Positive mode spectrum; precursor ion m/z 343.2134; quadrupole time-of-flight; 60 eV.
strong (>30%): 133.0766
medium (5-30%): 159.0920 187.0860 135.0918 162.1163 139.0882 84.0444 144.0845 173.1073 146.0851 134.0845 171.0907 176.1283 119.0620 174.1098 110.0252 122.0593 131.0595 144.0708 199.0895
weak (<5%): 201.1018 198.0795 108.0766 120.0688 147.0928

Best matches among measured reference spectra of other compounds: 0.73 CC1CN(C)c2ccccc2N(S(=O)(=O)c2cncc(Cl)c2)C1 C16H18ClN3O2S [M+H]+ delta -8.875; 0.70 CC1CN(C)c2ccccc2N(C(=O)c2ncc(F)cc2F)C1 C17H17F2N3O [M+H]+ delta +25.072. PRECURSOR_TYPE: [M+H]+. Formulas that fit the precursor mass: C19H26N4O2 (+1.6 ppm), C9H27FN10OS (-3.7 ppm), C11H31ClN8S (-5.8 ppm), C12H23FN10O (+6.1 ppm), C13H31ClN4O4 (+8.0 ppm); 33 CHNOPSFCl formulas within 10 ppm. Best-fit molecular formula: C19H26N4O2. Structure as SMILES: CC1CN(C)c2ccccc2N(C(=O)C2CC(=O)N(C3CNC3)C2)C1.
